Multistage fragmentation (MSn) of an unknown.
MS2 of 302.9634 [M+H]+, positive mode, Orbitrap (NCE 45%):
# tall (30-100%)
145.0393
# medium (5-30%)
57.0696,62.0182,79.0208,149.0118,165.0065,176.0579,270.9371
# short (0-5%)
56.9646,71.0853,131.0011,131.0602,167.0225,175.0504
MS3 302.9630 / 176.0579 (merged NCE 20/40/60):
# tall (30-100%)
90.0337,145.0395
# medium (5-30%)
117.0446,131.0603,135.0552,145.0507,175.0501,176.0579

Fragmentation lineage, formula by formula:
C9H8IN2O2+, minus I gives C9H8N2O2+
Molecular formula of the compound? C9H7IN2O2. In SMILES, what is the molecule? COC(=O)c1cccc2n[nH]c(I)c12.
